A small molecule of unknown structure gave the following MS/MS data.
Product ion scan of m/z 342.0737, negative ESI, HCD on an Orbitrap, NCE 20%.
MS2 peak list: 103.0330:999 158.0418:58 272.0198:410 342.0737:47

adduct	[M-H]-
neutral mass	343.0802
precursor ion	C14H14F2N3O3S-
fragments	272.0198 C11H8F2NO3S-, 158.0418 C7H6F2NO-, 103.0330 C3H7N2S-
formula	C14H15F2N3O3S
rdbe	8
groups	amide, lactam, thioether, benzene ring
smiles	CN=C1SC(CC(=O)Nc2ccc(OC(F)F)cc2)C(=O)N1C
